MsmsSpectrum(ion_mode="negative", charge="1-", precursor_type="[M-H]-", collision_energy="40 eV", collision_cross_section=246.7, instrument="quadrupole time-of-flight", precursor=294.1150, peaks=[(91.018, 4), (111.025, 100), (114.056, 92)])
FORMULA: C15H18FNO4
SMILES: O=C(O)C1CCCN1C(=O)CCCOc1ccccc1F
NAME: (2R)-1-[4-(2-fluorophenoxy)butanoyl]pyrrolidine-2-carboxylic acid
